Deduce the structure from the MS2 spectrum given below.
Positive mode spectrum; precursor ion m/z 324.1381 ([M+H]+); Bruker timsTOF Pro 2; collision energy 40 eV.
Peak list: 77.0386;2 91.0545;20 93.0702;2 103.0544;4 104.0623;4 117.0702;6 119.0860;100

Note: [M+H]+ assumed; M = 324.1381 - 1.0073 = 323.1308 Da.
Mass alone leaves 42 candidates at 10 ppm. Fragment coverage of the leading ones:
C15H18F5NO -0.1 ppm, 100%
C23H17NO -0.6 ppm, 100%
C15H21N3O3S +1.4 ppm, 100%
C18H17F4N +3.4 ppm, 100%
C16H14FN7 +4.2 ppm, 100%
Both C15H21N3O3S and C23H17NO annotate the same product ions, yet the formula is C15H21N3O3S (+1.4 ppm, RDBE 7).
With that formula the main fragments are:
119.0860 C9H11+, loss of C6H11N3O3S
117.0702 C9H9+, loss of C6H13N3O3S
104.0623 C8H8+, loss of C7H14N3O3S
103.0544 C8H7+, loss of C7H15N3O3S
Substructure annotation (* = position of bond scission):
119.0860 *c1c(C)cc(C)cc1C
117.0702 *c1c(C)cc(C)cc1C
The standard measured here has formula C15H21N3O3S and structure C(C)c1noc(CN(C)S(=O)(=O)c2c(C)cc(C)cc2C)n1.
